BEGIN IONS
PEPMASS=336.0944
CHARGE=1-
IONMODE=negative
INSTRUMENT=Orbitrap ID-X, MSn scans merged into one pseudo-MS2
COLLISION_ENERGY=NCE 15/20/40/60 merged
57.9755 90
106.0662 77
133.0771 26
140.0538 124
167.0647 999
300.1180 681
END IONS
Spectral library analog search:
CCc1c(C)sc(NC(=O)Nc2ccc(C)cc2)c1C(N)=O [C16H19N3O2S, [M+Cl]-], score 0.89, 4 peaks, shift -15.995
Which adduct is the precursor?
[M+Cl]-
Formula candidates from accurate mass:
C16H19N3OS (+0.4 ppm), C8H21ClFN7S (-0.6 ppm), C11H22F2NO4P (-1.5 ppm), C13H20FN3O2S (-3.4 ppm); 13 CHNOPSFCl formulas within 5 ppm
Formula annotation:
C16H19N3OS
Determine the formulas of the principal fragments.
300.1180 C16H18N3OS-; 167.0647 C8H11N2S-; 140.0538 C7H10NS-
Enter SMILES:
Cc1ccc(NC(=O)Nc2nc3c(s2)CC(C)CC3)cc1
